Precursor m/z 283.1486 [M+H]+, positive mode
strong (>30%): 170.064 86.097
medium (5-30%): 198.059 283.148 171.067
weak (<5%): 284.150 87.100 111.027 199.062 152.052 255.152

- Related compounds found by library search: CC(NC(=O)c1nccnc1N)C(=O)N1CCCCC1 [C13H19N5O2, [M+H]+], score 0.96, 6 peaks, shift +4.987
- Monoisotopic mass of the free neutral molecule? 282.1402
- Elemental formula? C14H22N2O2S
- Name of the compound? (2S)-2-amino-4-methyl-1-[2-(thiophen-2-yl)morpholin-4-yl]pentan-1-one
- SMILES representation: C1COC(c2cccs2)CN1C(=O)C(N)CC(C)C
- Which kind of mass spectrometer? Bruker timsTOF Pro 2
- CE: 20 eV
